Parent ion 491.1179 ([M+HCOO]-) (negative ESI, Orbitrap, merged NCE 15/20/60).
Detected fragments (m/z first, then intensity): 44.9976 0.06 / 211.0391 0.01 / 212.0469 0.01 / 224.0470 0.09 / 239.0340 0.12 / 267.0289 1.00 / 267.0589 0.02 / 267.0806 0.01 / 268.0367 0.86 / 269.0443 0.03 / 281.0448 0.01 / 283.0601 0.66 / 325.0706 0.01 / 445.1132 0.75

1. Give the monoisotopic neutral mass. 446.1213
2. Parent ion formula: C23H23O12-
3. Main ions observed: 445.1132 C22H21O10-; 268.0367 C15H8O5-; 267.0289 C15H7O5-
4. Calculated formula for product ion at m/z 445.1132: C22H21O10-
5. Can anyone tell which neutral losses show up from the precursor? CH2O2 (formic acid from the adduct) to 445.1132
6. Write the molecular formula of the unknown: C22H22O10
7. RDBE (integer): 12
8. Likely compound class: Flavonoids
9. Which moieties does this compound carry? phenol; alcohol; methoxy; glycoside; benzene ring
10. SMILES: OCC1OC(Oc2cc3oc(-c4ccccc4)cc(=O)c3c(O)c2OC)C(O)C(O)C1O
11. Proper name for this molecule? Oroxylin 7-O-glucoside
